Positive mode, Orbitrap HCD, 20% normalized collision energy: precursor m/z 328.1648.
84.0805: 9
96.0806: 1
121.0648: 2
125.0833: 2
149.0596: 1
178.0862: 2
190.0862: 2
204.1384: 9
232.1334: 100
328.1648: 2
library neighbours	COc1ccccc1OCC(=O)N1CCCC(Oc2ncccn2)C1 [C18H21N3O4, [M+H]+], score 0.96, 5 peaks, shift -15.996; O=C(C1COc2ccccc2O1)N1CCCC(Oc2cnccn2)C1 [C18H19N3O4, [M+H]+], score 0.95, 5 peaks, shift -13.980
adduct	[M+H]+
formula	C18H21N3O3
precursor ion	C18H22N3O3+
fragments	232.1334 C14H18NO2+, 204.1384 C13H18NO+, 84.0805 C5H10N+
smiles	Cc1ccccc1OCC(=O)N1CCCC(Oc2ccncn2)C1
